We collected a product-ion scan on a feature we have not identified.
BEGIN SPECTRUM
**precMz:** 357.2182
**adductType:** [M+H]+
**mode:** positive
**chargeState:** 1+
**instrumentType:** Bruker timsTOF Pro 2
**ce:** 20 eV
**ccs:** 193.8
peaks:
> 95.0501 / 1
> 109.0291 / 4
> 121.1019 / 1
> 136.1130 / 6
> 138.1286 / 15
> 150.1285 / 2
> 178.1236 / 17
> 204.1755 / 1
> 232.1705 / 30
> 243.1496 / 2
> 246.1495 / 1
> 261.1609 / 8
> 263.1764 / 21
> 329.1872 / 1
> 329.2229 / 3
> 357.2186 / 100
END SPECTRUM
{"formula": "C21H28N2O3", "smiles": "Cc1cc(C(=O)NC2C3CCCN(C(=O)C4CC45CC5)C3C2(C)C)co1"}
